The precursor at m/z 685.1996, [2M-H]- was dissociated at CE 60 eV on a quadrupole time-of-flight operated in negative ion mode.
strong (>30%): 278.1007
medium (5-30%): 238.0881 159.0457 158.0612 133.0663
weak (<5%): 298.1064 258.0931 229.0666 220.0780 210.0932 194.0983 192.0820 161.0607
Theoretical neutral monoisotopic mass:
343.1031
What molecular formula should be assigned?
C16H16F3NO4
Q: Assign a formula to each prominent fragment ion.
159.0457 C10H7O2-; 158.0612 C10H8NO-; 133.0663 C9H9O-
What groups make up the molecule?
carboxylic acid, amide, benzene ring, pyrrolidine, trifluoromethyl
Resolved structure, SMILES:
O=C(C1CCOc2ccccc21)N1CCC(C(=O)O)(C(F)(F)F)C1
Library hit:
1-(3,4-dihydro-2H-1-benzopyran-4-carbonyl)-3-(trifluoromethyl)pyrrolidine-3-carboxylic acid
